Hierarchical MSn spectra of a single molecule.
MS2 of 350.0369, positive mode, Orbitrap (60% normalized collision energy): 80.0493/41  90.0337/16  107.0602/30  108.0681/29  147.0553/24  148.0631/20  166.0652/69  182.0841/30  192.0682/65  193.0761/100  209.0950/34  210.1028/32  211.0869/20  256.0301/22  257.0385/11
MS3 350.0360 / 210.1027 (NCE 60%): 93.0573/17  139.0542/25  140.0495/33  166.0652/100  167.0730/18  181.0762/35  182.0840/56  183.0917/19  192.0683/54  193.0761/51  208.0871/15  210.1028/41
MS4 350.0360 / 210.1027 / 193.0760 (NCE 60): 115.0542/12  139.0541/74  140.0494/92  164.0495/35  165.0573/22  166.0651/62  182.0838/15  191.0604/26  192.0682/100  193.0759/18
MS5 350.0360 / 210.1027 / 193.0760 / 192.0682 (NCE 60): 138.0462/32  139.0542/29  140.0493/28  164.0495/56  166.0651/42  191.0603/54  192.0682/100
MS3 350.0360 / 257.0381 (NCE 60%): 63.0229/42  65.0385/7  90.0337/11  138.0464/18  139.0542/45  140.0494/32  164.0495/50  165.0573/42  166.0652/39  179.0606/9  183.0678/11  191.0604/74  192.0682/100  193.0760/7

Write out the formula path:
C15H13ClN3O3S+, minus C2HClO3S gives C13H12N3+, minus H3N gives C13H9N2+, minus H gives C13H8N2+
C15H13ClN3O3S+, minus C2H4ClNO gives C13H9N2O2S+
What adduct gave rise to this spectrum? [M+H]+. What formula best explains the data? C15H12ClN3O3S. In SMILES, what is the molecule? O=C(CCl)Nc1cccc(NC2=NS(=O)(=O)c3ccccc32)c1.
